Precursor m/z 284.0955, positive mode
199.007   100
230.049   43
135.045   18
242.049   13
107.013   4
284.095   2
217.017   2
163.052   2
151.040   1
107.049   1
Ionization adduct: [M+H]+
Molecular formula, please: C13H17NO4S
Which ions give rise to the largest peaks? 230.049 C9H12NO4S+; 199.007 C8H7O4S+; 135.045 C8H7O2+
Output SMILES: CN(C1CCC1)S(=O)(=O)c1cccc2c1OCCO2
Identify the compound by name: N-cyclobutyl-N-methyl-2,3-dihydro-1,4-benzodioxine-5-sulfonamide
Instrument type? Bruker timsTOF Pro 2
CE: 20 eV
CCS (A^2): 155.1
